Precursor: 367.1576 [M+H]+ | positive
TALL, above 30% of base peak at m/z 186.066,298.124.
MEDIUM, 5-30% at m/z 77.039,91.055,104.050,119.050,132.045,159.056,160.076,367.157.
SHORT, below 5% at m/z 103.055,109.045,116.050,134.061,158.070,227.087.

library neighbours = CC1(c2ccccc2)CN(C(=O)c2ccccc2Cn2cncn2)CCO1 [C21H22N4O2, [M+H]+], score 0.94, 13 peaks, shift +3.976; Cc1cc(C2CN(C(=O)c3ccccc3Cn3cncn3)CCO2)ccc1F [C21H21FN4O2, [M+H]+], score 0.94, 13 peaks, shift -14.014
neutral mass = 366.1492
candidate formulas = C12H21ClF2N8O (+2.3 ppm), C20H19FN4O2 (+3.1 ppm), C16H25ClF2N2O3 (-5.1 ppm), C15H17F3N8 (-6.8 ppm), C10H23FN10S2 (-8.0 ppm); 86 CHNOPSFCl formulas within 10 ppm
formula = C20H19FN4O2
fragments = 298.124 C18H17FNO2+; 186.066 C10H8N3O+; 91.055 C7H7+
diagnostic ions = 91.055 = benzyl/tropylium, 77.039 = phenyl
smiles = O=C(c1ccccc1Cn1cncn1)N1CCOC(c2ccccc2F)C1
name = 2-(2-fluorophenyl)-4-{2-[(1H-1,2,4-triazol-1-yl)methyl]benzoyl}morpholine
instrument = Bruker timsTOF Pro 2
collision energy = stepped 20/40/60 eV
ccs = 186.1
